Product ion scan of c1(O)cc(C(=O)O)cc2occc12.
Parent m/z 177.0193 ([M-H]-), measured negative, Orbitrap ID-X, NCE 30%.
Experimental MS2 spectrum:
MZ	Rel. Int.	label
105.0341	10	C7H5O-
121.0290	6
133.0289	100	C8H5O2-
